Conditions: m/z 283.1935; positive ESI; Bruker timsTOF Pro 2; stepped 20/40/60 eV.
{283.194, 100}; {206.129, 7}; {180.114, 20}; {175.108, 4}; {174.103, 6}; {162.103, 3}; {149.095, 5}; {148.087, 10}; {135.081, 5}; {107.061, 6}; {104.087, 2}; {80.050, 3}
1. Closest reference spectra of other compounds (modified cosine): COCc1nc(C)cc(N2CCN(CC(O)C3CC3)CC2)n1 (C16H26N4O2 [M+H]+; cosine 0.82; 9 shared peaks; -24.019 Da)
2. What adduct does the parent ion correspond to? [M+H]+
3. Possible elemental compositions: C11H24F2N4O2 (-1.8 ppm), C14H23FN4O (+2.2 ppm), C12H28FN2O2P (-3.6 ppm), C13H27FO5 (+7.0 ppm); 11 CHNOPSFCl formulas within 10 ppm
4. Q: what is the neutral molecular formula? C14H23FN4O
5. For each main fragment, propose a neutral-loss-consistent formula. 206.129 C11H16N3O+; 180.114 C9H14N3O+; 174.103 C10H12N3+; 148.087 C8H10N3+
6. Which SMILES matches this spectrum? COCc1nc(C)cc(N2CCN(CCCF)CC2)n1
